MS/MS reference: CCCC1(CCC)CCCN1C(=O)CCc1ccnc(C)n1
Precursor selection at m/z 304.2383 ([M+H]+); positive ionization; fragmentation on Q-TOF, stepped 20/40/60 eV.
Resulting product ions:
121.0764|999 C7H9N2+
149.0713|646 C8H9N2O+
304.2387|325 C18H30N3O+
156.1750|57 C10H22N+
93.0450|42 C5H5N2+
80.0494|38 C5H6N+
